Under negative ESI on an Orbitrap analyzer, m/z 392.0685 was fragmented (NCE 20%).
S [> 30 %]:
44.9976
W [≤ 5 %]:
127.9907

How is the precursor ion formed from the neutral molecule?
[M+HCOO]-
Exact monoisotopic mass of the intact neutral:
347.0707
Deduce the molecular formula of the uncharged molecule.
C13H18ClN3O4S
Resolved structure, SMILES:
CN(CC(=O)N1CCC(Oc2ccncc2Cl)C1)S(C)(=O)=O
